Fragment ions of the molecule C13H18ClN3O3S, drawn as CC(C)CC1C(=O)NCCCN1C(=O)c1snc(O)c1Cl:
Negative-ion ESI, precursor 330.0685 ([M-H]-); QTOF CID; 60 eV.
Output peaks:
strong (>30%): 73.971 132.940 [C3ClNOS-] 90.941
medium (5-30%): 97.971 [C3NOS-] 167.001 221.002 [C9H5N2O3S-] 138.999
CCS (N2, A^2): 174.9
